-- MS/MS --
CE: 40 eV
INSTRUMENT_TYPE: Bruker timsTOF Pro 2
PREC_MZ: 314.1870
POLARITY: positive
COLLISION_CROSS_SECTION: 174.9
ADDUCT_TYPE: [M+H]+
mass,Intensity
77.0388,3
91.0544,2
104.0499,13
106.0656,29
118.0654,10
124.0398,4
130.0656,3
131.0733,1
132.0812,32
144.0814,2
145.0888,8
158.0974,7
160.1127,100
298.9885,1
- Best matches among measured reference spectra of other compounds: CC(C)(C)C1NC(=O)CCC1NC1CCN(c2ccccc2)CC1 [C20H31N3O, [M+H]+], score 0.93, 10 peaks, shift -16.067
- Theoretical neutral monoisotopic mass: 313.1790
- Formulas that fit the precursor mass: C18H23N3O2 (+2.2 ppm), C17H28ClNO2 (-3.6 ppm), C11H28N3O5P (+9.8 ppm); 25 CHNOPSFCl formulas within 10 ppm
- Provide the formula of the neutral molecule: C18H23N3O2
- Label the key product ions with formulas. 160.1127 C11H14N+; 132.0812 C9H10N+; 106.0656 C7H8N+
- Write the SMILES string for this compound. Cc1nc(C(=O)N(C)C2CCN(c3ccccc3)CC2)c(C)o1
- Proper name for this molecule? N,2,5-trimethyl-N-(1-phenylpiperidin-4-yl)-1,3-oxazole-4-carboxamide
